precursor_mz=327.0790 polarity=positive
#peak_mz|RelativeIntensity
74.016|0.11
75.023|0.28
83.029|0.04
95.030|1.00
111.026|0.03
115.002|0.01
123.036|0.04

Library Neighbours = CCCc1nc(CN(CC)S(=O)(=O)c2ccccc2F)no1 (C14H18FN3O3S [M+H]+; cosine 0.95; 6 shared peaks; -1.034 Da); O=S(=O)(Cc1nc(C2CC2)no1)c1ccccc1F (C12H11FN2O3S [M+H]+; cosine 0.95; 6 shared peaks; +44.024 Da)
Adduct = [M+H]+
Formula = C12H14F4N2O2S
Rdbe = 5
Smiles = NC1CCC(C(F)(F)F)N(S(=O)(=O)c2ccccc2F)C1
Instrument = Bruker timsTOF Pro 2
Collision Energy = 60 eV
Ccs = 162.1
